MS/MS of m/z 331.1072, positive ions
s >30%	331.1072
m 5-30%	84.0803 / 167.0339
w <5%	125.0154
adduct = [M+H]+
neutral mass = 330.0996
candidate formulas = C15H15ClN6O (+1.0 ppm), C12H24ClFN2OS2 (-1.0 ppm), C10H20F2N4O2S2 (+1.1 ppm), C14H20Cl2N4O (-4.5 ppm); 40 CHNOPSFCl formulas within 5 ppm
formula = C15H15ClN6O
fragments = 125.0154 C7H6Cl+; 84.0803 C5H10N+
diagnostic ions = 125.0154 = chlorobenzyl, 84.0803 = tetrahydropyridinium (piperidine type)
smiles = Clc1cccc(Nc2nc3nonc3nc2N2CCCCC2)c1
instrument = Orbitrap ID-X
collision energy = NCE 20%
